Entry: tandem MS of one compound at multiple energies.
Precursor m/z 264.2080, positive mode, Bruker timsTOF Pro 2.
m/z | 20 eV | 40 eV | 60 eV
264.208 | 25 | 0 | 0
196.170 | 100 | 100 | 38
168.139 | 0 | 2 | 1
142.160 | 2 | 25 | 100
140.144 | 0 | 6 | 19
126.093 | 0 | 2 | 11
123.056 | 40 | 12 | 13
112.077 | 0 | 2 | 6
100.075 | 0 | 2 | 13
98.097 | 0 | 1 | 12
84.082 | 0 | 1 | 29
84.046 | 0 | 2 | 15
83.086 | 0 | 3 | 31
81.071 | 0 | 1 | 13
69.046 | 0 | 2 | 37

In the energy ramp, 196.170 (C12H22NO+) starts as the base peak and 142.160 (C9H20N+) ends as it.
ADDUCT	[M+H]+
FRAGMENTS	196.170 C12H22NO+; 142.160 C9H20N+; 140.144 C9H18N+; 126.093 C7H12NO+; 123.056 C6H7N2O+; 100.075 C5H10NO+; 98.097 C6H12N+; 84.082 C5H10N+
FORMULA	C15H25N3O
SMILES	CC(C)C1CCCN(C(=O)CCn2cccn2)CC1
NAME	1-[4-(propan-2-yl)azepan-1-yl]-3-(1H-pyrazol-1-yl)propan-1-one
